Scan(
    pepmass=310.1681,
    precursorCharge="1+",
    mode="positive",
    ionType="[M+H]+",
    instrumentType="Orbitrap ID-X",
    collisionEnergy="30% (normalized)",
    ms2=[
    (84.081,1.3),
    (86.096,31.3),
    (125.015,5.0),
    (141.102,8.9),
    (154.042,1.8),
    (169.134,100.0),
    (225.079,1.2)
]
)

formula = C16H24ClN3O
groups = amide; primary amine; secondary amine; benzene ring; piperidine; aryl chloride
smiles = NC(CCNCc1ccc(Cl)cc1)C(=O)N1CCCCC1
